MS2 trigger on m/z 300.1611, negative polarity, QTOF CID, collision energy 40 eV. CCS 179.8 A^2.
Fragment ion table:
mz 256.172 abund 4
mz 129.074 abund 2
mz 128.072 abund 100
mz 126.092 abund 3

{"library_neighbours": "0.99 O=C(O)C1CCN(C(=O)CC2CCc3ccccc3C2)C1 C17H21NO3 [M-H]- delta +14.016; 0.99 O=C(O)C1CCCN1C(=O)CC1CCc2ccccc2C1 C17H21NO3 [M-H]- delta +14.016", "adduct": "[M-H]-", "formula": "C18H23NO3", "smiles": "CC1(C(=O)O)CCN(C(=O)CC2CCc3ccccc3C2)C1"}
